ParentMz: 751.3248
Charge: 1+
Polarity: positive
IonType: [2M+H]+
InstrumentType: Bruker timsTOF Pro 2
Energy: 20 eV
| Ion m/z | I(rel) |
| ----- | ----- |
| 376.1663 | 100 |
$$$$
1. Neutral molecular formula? C22H21N3O3
2. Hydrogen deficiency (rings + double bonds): 14
